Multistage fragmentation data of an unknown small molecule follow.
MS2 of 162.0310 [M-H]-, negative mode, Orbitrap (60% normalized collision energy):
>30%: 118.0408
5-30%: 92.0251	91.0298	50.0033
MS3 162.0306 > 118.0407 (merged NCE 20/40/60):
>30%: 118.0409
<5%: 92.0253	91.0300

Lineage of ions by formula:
C7H4N3O2- -(CO2)-> C6H4N3-
Question: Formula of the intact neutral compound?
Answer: C7H5N3O2
Question: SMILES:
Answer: O=C(O)c1ncnc2[nH]ccc12
Question: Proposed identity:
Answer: 7H-PYRROLO[2,3-D]PYRIMIDINE-4-CARBOXYLIC ACID
